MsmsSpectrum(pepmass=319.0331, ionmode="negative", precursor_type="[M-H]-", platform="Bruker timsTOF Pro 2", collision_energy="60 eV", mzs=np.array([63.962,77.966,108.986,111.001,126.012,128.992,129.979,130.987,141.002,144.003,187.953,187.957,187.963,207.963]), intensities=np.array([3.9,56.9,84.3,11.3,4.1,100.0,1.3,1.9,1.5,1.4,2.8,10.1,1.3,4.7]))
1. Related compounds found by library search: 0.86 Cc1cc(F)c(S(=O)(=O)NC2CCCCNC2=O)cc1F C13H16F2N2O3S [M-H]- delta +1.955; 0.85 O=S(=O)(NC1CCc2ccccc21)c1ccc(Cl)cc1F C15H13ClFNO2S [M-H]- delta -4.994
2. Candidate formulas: C12H14ClFN2O3S (+1.9 ppm), C14H12ClF3O3 (-7.3 ppm), C10H18Cl2O7 (-8.1 ppm), C8H16Cl2FN4O2P (+9.9 ppm); 95 CHNOPSFCl formulas within 10 ppm
3. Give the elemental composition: C12H14ClFN2O3S
4. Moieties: amide, sulfonamide, benzene ring, aryl fluoride, aryl chloride
5. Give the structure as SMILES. NC(=O)CC1(CNS(=O)(=O)c2ccc(Cl)cc2F)CC1
